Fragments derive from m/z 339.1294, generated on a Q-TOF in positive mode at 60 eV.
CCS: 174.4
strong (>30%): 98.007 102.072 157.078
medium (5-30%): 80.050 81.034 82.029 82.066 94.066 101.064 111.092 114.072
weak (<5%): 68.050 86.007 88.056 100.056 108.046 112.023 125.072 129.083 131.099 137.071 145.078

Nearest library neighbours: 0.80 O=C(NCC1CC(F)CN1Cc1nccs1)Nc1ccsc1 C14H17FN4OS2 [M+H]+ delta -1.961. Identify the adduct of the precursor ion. [M+H]+. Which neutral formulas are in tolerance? C23H15FN2 (+0.6 ppm), C15H19FN4O2S (+2.5 ppm), C9H22Cl2F2N6O (+6.2 ppm), C9H19ClF4N6O (-7.0 ppm); 72 CHNOPSFCl formulas within 10 ppm. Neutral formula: C15H19FN4O2S. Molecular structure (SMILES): c1cc(CNC(=O)NCC2CC(F)CN2Cc2nccs2)co1.
